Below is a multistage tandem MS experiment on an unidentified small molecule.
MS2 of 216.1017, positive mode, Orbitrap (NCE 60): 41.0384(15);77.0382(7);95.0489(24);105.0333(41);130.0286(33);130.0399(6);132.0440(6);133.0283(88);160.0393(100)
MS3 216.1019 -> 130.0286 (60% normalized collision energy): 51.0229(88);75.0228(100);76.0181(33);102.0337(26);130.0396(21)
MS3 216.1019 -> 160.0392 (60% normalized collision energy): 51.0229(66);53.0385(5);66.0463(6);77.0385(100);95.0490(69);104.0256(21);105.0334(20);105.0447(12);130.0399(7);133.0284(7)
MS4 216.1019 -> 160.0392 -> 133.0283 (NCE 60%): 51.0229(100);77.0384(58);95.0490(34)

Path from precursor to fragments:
C13H14NO2+ -(C5H10O)-> C8H4NO+
C13H14NO2+ -(C4H8)-> C9H6NO2+ -(CHN)-> C8H5O2+
{"adduct": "[M+H-H2O]+", "formula": "C13H15NO3", "smiles": "O=C(O)c1ccccc1C(=O)N1CCCCC1"}
